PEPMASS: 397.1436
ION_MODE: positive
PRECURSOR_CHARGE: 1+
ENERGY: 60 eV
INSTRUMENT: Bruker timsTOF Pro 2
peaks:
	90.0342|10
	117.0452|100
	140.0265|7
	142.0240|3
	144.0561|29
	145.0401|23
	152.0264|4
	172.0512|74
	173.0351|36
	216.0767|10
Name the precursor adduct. [M+H]+. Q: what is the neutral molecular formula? C21H21ClN4O2. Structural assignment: CC1(C)CN(c2ccc(Cl)cc2)CCN1C(=O)c1coc(-c2cccnc2)n1.
